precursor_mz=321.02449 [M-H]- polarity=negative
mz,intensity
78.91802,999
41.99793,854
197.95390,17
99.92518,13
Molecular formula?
C14H15BrN2O2
Which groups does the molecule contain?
amide; lactam; benzene ring; aryl bromide
Please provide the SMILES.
O=C(NC1CC(=O)N(C2CC2)C1)c1ccc(Br)cc1
Putative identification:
4-bromo-N-(1-cyclopropyl-5-oxopyrrolidin-3-yl)benzamide
Instrument:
Orbitrap ID-X
Which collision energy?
60% (normalized)
